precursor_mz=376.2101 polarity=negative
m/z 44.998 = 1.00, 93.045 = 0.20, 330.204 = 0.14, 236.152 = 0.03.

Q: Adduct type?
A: [M+HCOO]-
Q: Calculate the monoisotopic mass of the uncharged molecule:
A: 331.2121
Q: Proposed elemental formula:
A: C16H25N7O
Q: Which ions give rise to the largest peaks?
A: 330.204 C16H24N7O-; 93.045 C5H5N2-
Q: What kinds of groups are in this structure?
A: urea; piperidine; pyrazole
Q: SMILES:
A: Cc1nc(C)n(CC2CCCN(C(=O)NC(C)c3cn[nH]c3)C2)n1
Q: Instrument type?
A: Orbitrap ID-X
Q: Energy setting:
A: NCE 15
